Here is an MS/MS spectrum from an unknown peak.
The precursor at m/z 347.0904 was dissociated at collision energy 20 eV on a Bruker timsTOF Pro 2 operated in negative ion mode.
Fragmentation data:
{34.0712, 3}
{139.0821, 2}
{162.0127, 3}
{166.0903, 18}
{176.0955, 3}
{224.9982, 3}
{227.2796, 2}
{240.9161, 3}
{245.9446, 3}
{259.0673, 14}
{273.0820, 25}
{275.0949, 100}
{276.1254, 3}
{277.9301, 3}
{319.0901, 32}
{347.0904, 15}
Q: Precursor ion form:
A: [M-H]-
Q: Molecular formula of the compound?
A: C16H17ClN4O3
Q: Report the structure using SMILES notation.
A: CC1CN(C(=O)c2cn(-c3cccc(Cl)c3)nn2)CCC1C(=O)O
Q: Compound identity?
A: rac-(3R,4R)-1-[1-(3-chlorophenyl)-1H-1,2,3-triazole-4-carbonyl]-3-methylpiperidine-4-carboxylic acid
